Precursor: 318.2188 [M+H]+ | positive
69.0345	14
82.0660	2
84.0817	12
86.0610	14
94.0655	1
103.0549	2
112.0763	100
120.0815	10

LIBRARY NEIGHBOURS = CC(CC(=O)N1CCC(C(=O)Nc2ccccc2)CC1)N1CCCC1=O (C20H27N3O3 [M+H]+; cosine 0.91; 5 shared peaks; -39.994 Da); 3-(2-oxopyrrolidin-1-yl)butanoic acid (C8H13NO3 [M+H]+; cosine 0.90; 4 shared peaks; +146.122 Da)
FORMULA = C18H27N3O2
FRAGMENTS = 120.0815 C8H10N+; 112.0763 C6H10NO+; 86.0610 C4H8NO+; 84.0817 C5H10N+; 69.0345 C4H5O+
GROUPS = amide, lactam, tertiary amine, benzene ring
SMILES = CC(CC(=O)Nc1ccc(CCN(C)C)cc1)N1CCCC1=O
NAME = N-{4-[2-(dimethylamino)ethyl]phenyl}-3-(2-oxopyrrolidin-1-yl)butanamide
INSTRUMENT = Bruker timsTOF Pro 2
COLLISION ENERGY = 60 eV
CCS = 171.8
